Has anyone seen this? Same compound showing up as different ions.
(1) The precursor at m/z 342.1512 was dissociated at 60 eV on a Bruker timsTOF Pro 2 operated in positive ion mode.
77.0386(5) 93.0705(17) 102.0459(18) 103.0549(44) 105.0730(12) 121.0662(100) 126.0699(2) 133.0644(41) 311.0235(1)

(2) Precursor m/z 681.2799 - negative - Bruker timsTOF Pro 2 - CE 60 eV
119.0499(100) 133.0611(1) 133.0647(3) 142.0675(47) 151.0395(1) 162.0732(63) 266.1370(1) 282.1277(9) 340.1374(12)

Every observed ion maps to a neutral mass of 341.1439 from 342.1512 as [M+H]+, 341.1436 from 681.2799 as [2M-H]-.
Formula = C17H21F2NO4
Fragments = from the [M+H]+ precursor, 133.0644 C9H9O+; 102.0459 C8H6+; 77.0386 C6H5+
Smiles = CC(NC(=O)C1CCC(F)(F)CC1)c1ccc(OCC(=O)O)cc1
